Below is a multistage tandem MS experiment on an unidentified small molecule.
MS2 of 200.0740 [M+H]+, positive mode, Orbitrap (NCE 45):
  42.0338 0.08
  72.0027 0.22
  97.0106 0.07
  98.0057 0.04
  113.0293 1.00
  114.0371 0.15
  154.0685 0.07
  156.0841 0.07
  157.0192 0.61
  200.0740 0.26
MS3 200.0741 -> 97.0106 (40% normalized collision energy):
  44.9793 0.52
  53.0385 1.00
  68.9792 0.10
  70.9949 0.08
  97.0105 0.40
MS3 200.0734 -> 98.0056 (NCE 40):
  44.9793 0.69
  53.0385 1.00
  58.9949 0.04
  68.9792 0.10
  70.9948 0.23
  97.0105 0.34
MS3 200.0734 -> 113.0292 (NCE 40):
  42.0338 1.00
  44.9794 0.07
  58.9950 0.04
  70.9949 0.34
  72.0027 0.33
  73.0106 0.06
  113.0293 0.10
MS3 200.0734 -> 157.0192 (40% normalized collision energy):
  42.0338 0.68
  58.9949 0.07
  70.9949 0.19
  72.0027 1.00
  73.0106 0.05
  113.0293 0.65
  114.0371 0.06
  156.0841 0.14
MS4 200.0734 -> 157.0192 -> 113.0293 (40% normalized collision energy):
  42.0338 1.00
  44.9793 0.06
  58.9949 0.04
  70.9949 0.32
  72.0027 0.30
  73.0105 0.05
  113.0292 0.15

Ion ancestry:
C9H14NO2S+ -(C4H9NO2)-> C5H5S+
C9H14NO2S+ -(C5H10O2)-> C4H4NS+
C9H14NO2S+ -(C4H7O2)-> C5H7NS+
C9H14NO2S+ -(C3H7)-> C6H7NO2S+ -(CO2)-> C5H7NS+
1. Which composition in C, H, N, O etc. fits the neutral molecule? C9H13NO2S
2. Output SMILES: Cc1nc(CC(C)C)c(C(=O)O)s1
